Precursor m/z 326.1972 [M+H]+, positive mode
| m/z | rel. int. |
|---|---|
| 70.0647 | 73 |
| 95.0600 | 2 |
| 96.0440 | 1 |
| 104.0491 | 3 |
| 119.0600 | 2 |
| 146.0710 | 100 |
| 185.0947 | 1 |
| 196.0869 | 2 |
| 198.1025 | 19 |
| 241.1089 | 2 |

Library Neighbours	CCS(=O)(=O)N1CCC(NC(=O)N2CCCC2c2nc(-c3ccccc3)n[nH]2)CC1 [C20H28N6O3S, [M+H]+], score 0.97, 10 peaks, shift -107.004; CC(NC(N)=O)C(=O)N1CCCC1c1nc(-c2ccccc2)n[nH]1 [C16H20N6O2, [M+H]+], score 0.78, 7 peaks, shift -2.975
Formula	C18H23N5O
Precursor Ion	C18H24N5O+
Smiles	O=C(NC1CCCC1)N1CCCC1c1nc(-c2ccccc2)n[nH]1
Instrument	Orbitrap ID-X
Collision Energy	NCE 60%
